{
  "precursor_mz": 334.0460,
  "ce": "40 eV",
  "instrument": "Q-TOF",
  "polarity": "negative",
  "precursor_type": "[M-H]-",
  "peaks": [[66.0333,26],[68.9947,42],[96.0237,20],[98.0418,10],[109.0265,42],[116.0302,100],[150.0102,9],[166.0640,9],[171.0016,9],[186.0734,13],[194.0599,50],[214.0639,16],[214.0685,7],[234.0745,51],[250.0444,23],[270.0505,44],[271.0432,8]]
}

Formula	C14H13ClF3NO3
Smiles	Cc1ccc(C(=O)N2CCC(C(=O)O)(C(F)(F)F)C2)c(Cl)c1
